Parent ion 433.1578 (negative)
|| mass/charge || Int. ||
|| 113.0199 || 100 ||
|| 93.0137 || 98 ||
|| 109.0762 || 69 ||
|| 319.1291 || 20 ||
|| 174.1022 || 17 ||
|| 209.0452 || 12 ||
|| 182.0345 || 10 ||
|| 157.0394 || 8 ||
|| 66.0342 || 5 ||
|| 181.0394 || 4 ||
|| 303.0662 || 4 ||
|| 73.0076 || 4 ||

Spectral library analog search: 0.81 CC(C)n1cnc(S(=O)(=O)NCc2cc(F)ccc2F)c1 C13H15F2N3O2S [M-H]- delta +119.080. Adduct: [M-H]-. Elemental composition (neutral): C23H20F2N6O. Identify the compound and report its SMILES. Cc1nn(-c2ccc(Nc3ccc(NC(=O)c4c(F)cccc4F)cc3)nn2)c(C)c1C. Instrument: Orbitrap ID-X. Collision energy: 60% (normalized).
